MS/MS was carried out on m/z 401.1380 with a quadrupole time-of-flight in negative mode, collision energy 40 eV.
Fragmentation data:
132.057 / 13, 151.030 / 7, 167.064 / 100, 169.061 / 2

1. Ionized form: [M+HCOO]-
2. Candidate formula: C19H21ClN4O
3. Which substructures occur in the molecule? amide; benzene ring; pyridine; aryl chloride
4. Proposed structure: CC(C)C(C(=O)NCCc1nnc2ccccn12)c1ccc(Cl)cc1
5. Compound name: 2-(4-chlorophenyl)-3-methyl-N-(2-{[1,2,4]triazolo[4,3-a]pyridin-3-yl}ethyl)butanamide
